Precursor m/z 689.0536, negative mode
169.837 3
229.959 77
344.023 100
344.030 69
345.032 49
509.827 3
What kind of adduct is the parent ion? [2M-H]-
Formula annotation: C11H14F3NO4S2
Which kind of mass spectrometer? Bruker timsTOF Pro 2
Energy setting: stepped 20/40/60 eV
CCS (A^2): 235.5
